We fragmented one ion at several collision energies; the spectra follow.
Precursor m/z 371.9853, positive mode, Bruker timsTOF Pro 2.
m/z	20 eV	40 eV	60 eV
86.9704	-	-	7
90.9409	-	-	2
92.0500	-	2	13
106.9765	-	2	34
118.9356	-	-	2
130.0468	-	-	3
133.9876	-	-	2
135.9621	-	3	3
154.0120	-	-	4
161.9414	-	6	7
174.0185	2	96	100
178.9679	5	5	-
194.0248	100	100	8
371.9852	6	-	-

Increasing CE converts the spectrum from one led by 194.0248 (C7H7F3NS+) to one led by 174.0185 (C7H6F2NS+).
adduct: [M+H]+
fragments: 194.0248 C7H7F3NS+; 174.0185 C7H6F2NS+
formula: C11H9ClF3N3O2S2
smiles: CC(C)(NC(=O)c1snc(O)c1Cl)c1nc(C(F)(F)F)cs1
